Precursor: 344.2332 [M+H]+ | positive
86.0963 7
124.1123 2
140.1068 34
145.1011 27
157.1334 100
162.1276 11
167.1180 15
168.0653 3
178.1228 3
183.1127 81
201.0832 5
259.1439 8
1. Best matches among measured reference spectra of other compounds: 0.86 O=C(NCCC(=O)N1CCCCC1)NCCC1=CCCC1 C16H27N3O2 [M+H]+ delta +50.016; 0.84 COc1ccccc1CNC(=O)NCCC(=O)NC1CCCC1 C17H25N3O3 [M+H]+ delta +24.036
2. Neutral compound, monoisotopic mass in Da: 343.2260
3. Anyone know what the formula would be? C20H29N3O2
4. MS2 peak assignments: 259.1439 C15H19N2O2+, 183.1127 C9H15N2O2+, 167.1180 C9H15N2O+, 162.1276 C11H16N+, 157.1334 C8H17N2O+, 145.1011 C11H13+, 140.1068 C8H14NO+, 86.0963 C5H12N+
5. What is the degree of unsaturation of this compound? 8
6. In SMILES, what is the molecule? c1cccc2c1C(CNC(=O)NCCC(=O)N1CCCCC1)CCC2
7. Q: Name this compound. 1-[3-oxo-3-(piperidin-1-yl)propyl]-3-[(1,2,3,4-tetrahydronaphthalen-1-yl)methyl]urea
8. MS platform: Orbitrap ID-X
9. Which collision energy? NCE 30%
